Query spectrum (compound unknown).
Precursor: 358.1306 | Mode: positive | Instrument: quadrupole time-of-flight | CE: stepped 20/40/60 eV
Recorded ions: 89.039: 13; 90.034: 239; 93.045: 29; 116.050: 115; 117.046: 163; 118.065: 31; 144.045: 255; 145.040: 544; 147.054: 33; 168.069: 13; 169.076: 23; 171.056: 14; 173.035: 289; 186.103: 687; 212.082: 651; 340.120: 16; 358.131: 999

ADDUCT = [M+H]+
NEUTRAL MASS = 357.1226
PRECURSOR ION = C20H16N5O2+
FRAGMENTS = 212.082 C12H10N3O+, 186.103 C11H12N3+, 173.035 C9H5N2O2+, 147.054 C8H7N2O+, 145.040 C8H5N2O+, 117.046 C7H5N2+, 90.034 C6H4N+
FORMULA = C20H15N5O2
RDBE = 16
GROUPS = amide, benzene ring, pyrimidine
SMILES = Cc1nccc(-c2cccc(NC(=O)c3n[nH]c(=O)c4ccccc34)c2)n1
NAME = N-[3-(2-methylpyrimidin-4-yl)phenyl]-4-oxo-3,4-dihydrophthalazine-1-carboxamide
